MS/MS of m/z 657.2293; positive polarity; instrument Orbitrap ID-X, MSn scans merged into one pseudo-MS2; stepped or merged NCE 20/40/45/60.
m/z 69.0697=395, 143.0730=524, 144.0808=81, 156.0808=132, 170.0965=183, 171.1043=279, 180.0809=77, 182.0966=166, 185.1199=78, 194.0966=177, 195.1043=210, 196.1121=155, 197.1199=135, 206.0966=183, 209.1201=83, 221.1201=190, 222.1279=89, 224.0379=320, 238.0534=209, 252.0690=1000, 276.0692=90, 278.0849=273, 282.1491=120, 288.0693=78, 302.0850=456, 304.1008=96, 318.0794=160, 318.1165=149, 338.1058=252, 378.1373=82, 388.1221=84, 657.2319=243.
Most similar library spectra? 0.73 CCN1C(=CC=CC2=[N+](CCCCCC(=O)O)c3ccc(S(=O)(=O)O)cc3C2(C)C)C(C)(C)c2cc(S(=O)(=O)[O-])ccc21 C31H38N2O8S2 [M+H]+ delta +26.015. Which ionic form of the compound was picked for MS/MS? [M]+. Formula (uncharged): C33H41N2O8S2+. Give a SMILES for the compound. CCN1C(=CC=CC=CC2=[N+](CCCCCC(=O)O)c3ccc(S(=O)(=O)O)cc3C2(C)C)C(C)(C)c2cc(S(=O)(=O)O)ccc21.
